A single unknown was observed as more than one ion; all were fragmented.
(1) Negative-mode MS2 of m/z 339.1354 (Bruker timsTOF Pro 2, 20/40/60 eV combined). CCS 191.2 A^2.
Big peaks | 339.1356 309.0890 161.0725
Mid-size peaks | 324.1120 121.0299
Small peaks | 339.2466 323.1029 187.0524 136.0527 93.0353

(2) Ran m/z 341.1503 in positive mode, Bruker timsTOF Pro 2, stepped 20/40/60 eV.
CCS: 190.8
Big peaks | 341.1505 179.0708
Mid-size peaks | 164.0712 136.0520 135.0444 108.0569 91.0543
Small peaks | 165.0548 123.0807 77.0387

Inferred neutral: 340.1427 from 339.1354 as [M-H]-; 340.1430 from 341.1503 as [M+H]+
Question: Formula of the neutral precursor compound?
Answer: C19H20N2O4
Question: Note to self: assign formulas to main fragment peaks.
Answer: from the [M-H]- precursor, 324.1120 C18H16N2O4-; 309.0890 C17H13N2O4-; 187.0524 C10H7N2O2-; 161.0725 C9H9N2O-
Question: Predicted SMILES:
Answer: COc1ccc(C(=O)Nc2ccc3c(c2)CCNC3=O)c(C)c1OC
